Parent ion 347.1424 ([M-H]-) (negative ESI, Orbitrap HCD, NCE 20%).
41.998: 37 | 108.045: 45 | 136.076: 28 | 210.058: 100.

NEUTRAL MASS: 348.1508
FORMULA: C18H24N2O3S
FRAGMENTS: 210.058 C10H12NO2S-; 108.045 C6H6NO-; 41.998 CNO-
DIAGNOSTIC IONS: 41.998 = cyanate
SMILES: CCOc1ccccc1NC(=O)NCCC(CCO)c1cccs1
